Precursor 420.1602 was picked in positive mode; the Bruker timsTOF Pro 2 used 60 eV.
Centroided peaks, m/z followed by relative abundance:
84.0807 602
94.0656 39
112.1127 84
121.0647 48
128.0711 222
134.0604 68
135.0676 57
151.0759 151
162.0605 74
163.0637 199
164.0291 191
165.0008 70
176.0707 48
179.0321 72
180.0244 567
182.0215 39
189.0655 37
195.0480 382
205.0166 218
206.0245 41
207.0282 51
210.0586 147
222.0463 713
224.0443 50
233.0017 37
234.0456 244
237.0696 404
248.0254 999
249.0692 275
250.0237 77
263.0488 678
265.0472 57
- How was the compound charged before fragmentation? [M+H]+
- What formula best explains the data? C20H25N3O5S
- Candidate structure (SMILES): CCOC(=O)N1CCCC(C(=O)Nc2nc(-c3ccc(OC)cc3OC)cs2)C1
